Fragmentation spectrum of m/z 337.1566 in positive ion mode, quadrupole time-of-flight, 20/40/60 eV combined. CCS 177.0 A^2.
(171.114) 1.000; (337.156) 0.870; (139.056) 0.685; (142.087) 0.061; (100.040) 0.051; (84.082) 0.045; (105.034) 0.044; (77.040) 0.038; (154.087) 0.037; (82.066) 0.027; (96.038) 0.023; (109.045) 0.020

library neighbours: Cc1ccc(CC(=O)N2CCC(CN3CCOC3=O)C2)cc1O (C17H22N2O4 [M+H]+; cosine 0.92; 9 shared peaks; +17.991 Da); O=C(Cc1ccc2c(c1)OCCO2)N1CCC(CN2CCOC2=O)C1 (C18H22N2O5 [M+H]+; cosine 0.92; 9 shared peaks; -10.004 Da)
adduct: [M+H]+
neutral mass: 336.1485
candidate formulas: C17H21FN2O4 (+2.3 ppm), C13H20N8OS (+3.7 ppm), C16H24F3O2P (+8.1 ppm); 53 CHNOPSFCl formulas within 10 ppm
formula: C17H21FN2O4
fragments: 171.114 C8H15N2O2+, 142.087 C7H12NO2+, 139.056 C8H8FO+
smiles: COc1ccc(CC(=O)N2CCC(CN3CCOC3=O)C2)cc1F
name: 3-({1-[2-(3-fluoro-4-methoxyphenyl)acetyl]pyrrolidin-3-yl}methyl)-1,3-oxazolidin-2-one
